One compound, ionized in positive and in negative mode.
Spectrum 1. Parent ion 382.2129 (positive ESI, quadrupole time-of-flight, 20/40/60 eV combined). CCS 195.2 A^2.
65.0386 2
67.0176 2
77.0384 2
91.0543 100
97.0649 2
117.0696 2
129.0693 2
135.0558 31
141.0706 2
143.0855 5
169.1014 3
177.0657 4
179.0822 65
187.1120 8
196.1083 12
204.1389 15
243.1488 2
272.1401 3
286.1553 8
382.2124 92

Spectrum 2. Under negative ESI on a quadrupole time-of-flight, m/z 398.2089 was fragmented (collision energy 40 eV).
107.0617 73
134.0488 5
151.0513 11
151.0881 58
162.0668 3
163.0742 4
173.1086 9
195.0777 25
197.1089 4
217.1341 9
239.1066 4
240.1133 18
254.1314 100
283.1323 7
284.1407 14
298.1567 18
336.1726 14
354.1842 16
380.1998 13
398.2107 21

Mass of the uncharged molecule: 399.2162 from 382.2129 as [M+H-H2O]+, 399.2162 from 398.2089 as [M-H]-.
Question: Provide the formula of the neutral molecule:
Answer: C22H29N3O4
Question: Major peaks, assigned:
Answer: from the [M-H]- precursor, 298.1567 C17H20N3O2-, 254.1314 C15H16N3O-, 240.1133 C14H14N3O-, 151.0881 C8H11N2O-, 107.0617 C6H7N2-
Question: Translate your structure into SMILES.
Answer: CC1Cc2c(C(=O)N(Cc3ccccc3)CC3(O)CCOCC3)n[nH]c2C(C)O1
